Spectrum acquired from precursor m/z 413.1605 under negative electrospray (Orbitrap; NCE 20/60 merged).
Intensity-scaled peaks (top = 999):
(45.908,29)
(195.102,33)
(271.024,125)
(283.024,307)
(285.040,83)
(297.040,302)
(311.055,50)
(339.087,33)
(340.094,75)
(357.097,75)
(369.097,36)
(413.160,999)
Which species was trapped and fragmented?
[M-H]-
Predicted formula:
C23H26O7
In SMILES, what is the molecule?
CC(C)=CCc1c(O)cc2oc3cc(O)c(O)c(CCC(C)(C)O)c3c(=O)c2c1O
Name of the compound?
Garcinone C
Source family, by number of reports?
Clusiaceae
